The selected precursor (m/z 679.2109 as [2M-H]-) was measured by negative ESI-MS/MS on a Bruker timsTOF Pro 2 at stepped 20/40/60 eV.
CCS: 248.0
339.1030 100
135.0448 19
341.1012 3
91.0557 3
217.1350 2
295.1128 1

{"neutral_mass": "340.1093", "formula": "C15H20N2O5S", "smiles": "CS(=O)(=O)N1CCCC1CNC(=O)Cc1ccc(C(=O)O)cc1"}
